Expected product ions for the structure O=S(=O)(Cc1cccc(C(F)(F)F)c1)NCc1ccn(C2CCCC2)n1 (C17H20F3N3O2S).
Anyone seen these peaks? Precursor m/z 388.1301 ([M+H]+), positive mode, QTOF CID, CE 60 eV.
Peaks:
(81.0458 100) (109.0453 15)(C7H6F+) (119.0307 3) (149.1083 6) (159.0423 68)(C8H6F3+) (207.0324 2)(C8H8F3NS+)
CCS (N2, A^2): 185.4
